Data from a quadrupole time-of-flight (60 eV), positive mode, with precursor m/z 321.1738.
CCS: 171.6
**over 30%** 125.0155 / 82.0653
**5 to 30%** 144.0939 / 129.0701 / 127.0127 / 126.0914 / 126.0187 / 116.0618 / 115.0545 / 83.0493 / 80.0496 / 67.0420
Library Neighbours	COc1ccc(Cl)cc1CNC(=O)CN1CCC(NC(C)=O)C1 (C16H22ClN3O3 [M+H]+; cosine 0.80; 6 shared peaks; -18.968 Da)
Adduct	[M+H]+
Formula	C18H25ClN2O
Smiles	O=C(CC1CCNCC1)N1CCCC1Cc1ccccc1Cl
